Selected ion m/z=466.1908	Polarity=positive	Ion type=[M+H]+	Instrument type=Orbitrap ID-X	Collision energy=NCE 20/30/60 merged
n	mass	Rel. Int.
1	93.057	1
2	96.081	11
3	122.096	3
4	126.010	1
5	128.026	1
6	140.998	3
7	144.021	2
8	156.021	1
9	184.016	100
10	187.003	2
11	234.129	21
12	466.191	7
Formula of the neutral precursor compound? C23H29ClFN3O4
Does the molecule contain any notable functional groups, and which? amide, methoxy, tertiary amine, aniline nitrogen, benzene ring, piperidine, aryl fluoride
Library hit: cisapride
SMILES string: COc1cc(N)c(Cl)cc1C(=O)NC1CCN(CCCOc2ccc(F)cc2)CC1OC
